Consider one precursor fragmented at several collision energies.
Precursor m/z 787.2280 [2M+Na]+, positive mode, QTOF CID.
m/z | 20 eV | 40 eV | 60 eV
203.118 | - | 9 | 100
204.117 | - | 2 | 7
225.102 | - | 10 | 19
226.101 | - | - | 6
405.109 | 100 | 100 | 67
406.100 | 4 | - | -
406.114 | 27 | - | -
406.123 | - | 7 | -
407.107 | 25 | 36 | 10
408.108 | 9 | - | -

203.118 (C12H15N2O+) becomes the base peak at high energy, while 405.109 (C20H19ClN4NaO2+) holds that role at low energy.
Determine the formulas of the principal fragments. 405.109 C20H19ClN4NaO2+, 203.118 C12H15N2O+. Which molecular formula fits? C20H19ClN4O2. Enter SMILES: NC(=O)C1(c2ccccc2)CCN(Cc2nc(-c3ccc(Cl)cc3)no2)C1.
